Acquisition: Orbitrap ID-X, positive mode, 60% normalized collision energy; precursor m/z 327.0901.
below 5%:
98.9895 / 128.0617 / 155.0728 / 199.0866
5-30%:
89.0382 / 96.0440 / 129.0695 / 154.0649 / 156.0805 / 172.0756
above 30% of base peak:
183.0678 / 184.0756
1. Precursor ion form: [M+H]+
2. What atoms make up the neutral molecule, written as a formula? C16H14N4O2S
3. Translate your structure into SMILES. Cc1nnsc1C(=O)NCc1cccc(Oc2ccccn2)c1
